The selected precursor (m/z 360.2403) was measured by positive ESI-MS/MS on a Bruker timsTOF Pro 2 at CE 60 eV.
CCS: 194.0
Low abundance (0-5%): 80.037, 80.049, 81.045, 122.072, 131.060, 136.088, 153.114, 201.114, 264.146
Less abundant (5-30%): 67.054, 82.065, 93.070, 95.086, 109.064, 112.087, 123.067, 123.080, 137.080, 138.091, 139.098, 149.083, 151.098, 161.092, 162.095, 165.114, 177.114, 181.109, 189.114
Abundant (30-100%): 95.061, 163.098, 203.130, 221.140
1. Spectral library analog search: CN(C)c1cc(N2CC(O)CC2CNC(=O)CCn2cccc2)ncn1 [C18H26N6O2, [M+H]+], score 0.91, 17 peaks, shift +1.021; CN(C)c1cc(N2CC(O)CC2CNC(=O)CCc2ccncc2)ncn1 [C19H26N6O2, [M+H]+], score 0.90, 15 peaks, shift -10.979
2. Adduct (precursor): [M+H]+
3. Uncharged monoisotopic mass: 359.2321
4. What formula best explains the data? C19H29N5O2
5. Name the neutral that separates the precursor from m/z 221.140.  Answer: C8H13NO
6. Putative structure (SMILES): n1cnc(N(C)C)cc1N1CC(O)CC1CNC(=O)CC1=CCCCC1
